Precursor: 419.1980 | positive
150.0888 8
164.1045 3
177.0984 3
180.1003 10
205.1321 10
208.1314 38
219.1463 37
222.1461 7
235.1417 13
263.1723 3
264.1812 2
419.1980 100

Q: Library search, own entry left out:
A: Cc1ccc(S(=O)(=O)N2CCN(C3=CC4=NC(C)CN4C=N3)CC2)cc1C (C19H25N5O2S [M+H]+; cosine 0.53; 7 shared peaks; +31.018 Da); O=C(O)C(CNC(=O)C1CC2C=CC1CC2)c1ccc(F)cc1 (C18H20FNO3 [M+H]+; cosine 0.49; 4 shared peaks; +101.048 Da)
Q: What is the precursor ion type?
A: [M+Na]+
Q: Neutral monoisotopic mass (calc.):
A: 396.2083
Q: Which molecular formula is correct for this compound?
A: C20H32N2O4S
Q: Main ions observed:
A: 235.1417 C11H20N2NaO2+, 219.1463 C11H20N2NaO+, 208.1314 C10H19NNaO2+
Q: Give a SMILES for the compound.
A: CCOCC(NC(=O)C1CCN(S(=O)(=O)Cc2ccccc2)CC1)C(C)C
Q: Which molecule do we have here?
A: N-(1-ethoxy-3-methylbutan-2-yl)-1-phenylmethanesulfonylpiperidine-4-carboxamide
Q: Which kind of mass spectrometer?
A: Bruker timsTOF Pro 2
Q: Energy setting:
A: 40 eV
Q: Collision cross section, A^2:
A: 194.5
